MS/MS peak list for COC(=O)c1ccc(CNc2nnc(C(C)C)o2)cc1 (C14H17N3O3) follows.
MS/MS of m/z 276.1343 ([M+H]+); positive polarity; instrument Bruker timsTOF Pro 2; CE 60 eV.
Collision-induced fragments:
<peaks>
* 77.039 -> 31 C6H5+,
* 78.047 -> 28 C6H6+,
* 89.039 -> 14 C7H5+,
* 90.046 -> 37 C7H6+,
* 91.054 -> 32 C7H7+,
* 105.033 -> 2 C7H5O+,
* 106.042 -> 7 C5H4N3+,
* 118.042 -> 12,
* 121.065 -> 100 C8H9O+,
* 149.060 -> 3 C9H9O2+
</peaks>
